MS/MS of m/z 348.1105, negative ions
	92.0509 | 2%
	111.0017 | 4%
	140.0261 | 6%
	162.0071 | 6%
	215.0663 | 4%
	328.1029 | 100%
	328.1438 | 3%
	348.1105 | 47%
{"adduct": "[M-H]-", "formula": "C15H19ClF3N3O", "precursor_ion": "C15H18ClF3N3O-", "fragments": "328.1029 C15H17ClF2N3O-", "smiles": "O=C(NCc1ccc(Cl)cc1)NCC1CCN(CC(F)(F)F)C1", "instrument": "Bruker timsTOF Pro 2", "collision_energy": "stepped 20/40/60 eV", "ccs": "180.6"}
